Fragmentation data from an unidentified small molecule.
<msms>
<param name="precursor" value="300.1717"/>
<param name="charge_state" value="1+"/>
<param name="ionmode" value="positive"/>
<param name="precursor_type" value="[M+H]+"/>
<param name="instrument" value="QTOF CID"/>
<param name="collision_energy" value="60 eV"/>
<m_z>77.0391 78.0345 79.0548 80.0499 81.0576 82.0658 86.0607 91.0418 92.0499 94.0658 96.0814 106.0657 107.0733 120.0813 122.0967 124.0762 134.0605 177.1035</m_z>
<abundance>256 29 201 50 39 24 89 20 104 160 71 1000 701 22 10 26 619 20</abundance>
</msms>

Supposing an [M+H]+ ion, M works out to 300.1717 - 1.0073 = 299.1644 Da.
Within 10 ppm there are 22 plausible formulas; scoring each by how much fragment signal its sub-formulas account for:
C14H22FN3O3 -0.3 ppm, 100%
C17H21N3O2 +3.5 ppm, 100%
C14H25N3O2S -7.8 ppm, 100%
C10H18FN9O +8.7 ppm, 100%
Equal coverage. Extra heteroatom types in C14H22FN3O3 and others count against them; C17H21N3O2 stands (+3.5 ppm, RDBE 9).
Product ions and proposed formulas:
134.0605 C8H8NO+, loss of C9H14N2O
107.0733 C7H9N+, loss of C10H13N2O2
106.0657 C7H8N+, loss of C10H14N2O2
79.0548 C6H7+, loss of C11H15N3O2
77.0391 C6H5+, loss of C11H17N3O2
Portions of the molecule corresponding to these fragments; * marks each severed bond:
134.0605 *C(=O)Cc1ccc(C)nc1
107.0733 *Cc1ccc(C)nc1
106.0657 *Cc1ccc(C)nc1
What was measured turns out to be c1cc(CC(=O)N2CCOCC2c2cccn2C)cnc1C, i.e. C17H21N3O2.
